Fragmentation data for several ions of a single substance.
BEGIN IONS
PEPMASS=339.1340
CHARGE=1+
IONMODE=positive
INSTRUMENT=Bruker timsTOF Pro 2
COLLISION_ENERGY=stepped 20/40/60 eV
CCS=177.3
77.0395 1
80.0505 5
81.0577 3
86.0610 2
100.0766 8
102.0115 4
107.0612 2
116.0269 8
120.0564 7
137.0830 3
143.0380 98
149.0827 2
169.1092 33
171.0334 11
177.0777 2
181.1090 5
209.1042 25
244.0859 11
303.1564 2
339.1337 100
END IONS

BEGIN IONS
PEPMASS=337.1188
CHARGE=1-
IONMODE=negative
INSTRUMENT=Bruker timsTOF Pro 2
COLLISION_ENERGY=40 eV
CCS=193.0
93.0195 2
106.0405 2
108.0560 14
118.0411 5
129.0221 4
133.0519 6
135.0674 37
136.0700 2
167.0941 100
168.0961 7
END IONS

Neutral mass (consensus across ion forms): 338.1267 from 339.1340 as [M+H]+; 338.1261 from 337.1188 as [M-H]-
formula	C14H19ClN6O2
fragments	from the [M+H]+ precursor, 244.0859 C10H15ClN3O2+; 209.1042 C9H13N4O2+; 171.0334 C7H8ClN2O+; 169.1092 C7H13N4O+; 143.0380 C6H8ClN2+
smiles	COC1CC(c2ncn[nH]2)N(C(=O)Cn2nc(C)c(Cl)c2C)C1
